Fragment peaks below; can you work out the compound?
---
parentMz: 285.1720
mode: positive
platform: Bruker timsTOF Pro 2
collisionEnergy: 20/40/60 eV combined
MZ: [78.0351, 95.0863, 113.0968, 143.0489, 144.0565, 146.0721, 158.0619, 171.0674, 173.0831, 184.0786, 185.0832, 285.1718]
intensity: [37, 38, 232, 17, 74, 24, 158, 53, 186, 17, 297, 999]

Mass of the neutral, [M+H]+ basis: 285.1720 - 1.0073 = 284.1647 Da
We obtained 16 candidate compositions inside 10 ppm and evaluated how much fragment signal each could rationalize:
C13H21FN4O2 -0.5 ppm, 98%
C14H25N2O2P -2.3 ppm, 83%
C15H25ClN2O -2.9 ppm, 83%
C16H20N4O +3.6 ppm, 99%
C8H24N6O3S +5.9 ppm, 69%
Rather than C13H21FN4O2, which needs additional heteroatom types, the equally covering C16H20N4O is selected (+3.6 ppm, RDBE 9).
Main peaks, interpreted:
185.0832 C10H9N4+, loss of C6H12O
173.0831 C9H9N4+, loss of C7H12O
171.0674 C9H7N4+, loss of C7H14O
144.0565 C8H6N3+, loss of C8H15NO
113.0968 C7H13O+, loss of C9H8N4
Fragmentation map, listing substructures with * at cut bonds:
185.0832 *CN(C)c1nc2ccccn2c1C#N
173.0831 *N(C)c1nc2ccccn2c1C#N
171.0674 *N(C)c1nc2ccccn2c1C#N
144.0565 *c1nc2ccccn2c1C#N
What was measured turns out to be CN(CCC1CCOCC1)c1nc2ccccn2c1C#N, i.e. C16H20N4O.
